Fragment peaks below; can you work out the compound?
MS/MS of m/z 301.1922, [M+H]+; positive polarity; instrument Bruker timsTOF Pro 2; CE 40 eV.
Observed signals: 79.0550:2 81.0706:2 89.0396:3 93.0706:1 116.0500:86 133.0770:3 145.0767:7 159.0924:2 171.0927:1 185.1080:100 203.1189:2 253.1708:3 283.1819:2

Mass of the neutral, [M+H]+ basis: 301.1922 - 1.0073 = 300.1849 Da
Of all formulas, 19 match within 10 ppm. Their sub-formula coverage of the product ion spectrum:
C9H26FN6O2P +3.4 ppm, 59%
C18H24N2O2 +3.8 ppm, 98%
C11H21FN8O +9.0 ppm, 52%
Formula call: C18H24N2O2 | +3.8 ppm | RDBE 8
The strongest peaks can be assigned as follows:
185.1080 C12H13N2+, loss of C6H12O2
145.0767 C9H9N2+, loss of C9H16O2
133.0770 C8H9N2+, loss of C10H16O2
116.0500 C8H6N+, loss of C10H19NO2
89.0396 C7H5+, loss of C11H20N2O2
Identified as CC1(O)CCOCC1C1CCCN1Cc1ccccc1C#N (molecular formula C18H24N2O2).
